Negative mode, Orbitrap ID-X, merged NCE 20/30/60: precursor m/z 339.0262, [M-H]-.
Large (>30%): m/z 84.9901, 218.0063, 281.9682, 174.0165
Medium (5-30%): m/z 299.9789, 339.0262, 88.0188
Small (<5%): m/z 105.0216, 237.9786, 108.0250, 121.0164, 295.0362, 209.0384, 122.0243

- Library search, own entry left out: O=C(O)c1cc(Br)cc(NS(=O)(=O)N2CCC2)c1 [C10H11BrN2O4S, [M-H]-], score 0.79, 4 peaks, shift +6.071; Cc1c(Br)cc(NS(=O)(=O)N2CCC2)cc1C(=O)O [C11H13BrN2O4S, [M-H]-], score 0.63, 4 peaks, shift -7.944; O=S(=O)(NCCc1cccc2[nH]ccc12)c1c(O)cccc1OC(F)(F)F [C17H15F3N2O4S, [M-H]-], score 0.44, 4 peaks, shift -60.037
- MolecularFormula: C11H11F3N2O5S
- Structure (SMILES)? O=C(O)c1ccc(OC(F)(F)F)c(NS(=O)(=O)N2CCC2)c1
